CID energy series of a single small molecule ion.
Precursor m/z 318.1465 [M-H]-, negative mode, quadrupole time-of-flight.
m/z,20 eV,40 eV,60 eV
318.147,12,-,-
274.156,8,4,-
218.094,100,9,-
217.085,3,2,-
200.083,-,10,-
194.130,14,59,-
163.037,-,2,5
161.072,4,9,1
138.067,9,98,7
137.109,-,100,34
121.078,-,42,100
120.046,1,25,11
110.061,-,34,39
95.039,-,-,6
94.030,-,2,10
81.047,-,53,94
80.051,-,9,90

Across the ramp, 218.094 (C11H12N3O2-) is the base peak at the low end and 121.078 (C7H9N2-) at the high end.
fragments: 218.094 C11H12N3O2-; 200.083 C11H10N3O-; 194.130 C10H16N3O-; 138.067 C6H8N3O-; 137.109 C8H13N2-; 121.078 C7H9N2-; 120.046 C7H6NO-; 110.061 C6H8NO-
formula: C16H21N3O4
smiles: Cc1cc(C(=O)N(C)Cc2ccc(C(=O)O)o2)nn1C(C)(C)C
